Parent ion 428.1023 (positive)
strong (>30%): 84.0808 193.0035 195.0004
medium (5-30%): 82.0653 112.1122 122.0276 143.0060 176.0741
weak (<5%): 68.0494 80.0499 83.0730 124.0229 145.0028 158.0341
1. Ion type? [M+H]+
2. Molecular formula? C16H21ClF3N3O3S
3. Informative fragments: 84.0808 = tetrahydropyridinium (piperidine type)
4. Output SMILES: CCS(=O)(=O)N1CCC(NC(=O)NCc2ccc(C(F)(F)F)cc2Cl)CC1
5. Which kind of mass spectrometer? Bruker timsTOF Pro 2
6. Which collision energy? 60 eV
7. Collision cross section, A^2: 188.6
